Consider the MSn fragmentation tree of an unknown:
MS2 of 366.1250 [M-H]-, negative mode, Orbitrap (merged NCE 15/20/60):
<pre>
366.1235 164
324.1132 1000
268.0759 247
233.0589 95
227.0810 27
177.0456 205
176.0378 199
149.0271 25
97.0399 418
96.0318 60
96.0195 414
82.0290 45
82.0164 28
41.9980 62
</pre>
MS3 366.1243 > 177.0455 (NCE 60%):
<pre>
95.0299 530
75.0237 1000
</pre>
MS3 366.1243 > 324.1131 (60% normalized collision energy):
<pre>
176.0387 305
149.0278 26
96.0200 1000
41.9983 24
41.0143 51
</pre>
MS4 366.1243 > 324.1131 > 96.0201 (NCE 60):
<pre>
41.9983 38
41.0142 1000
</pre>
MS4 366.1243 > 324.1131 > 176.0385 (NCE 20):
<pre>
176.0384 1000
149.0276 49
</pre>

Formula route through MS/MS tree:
C20H17FN3O3- -(C8H12FNO3)-> C12H5N2-
C20H17FN3O3- -(C2H2O)-> C18H15FN3O2- -(C6H11FNO2)-> C12H4N2-
Predicted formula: C20H18FN3O3
Proposed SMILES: Cc1cc(NC(=O)C(Cc2ccccc2)NC(=O)c2cccc(F)c2)no1
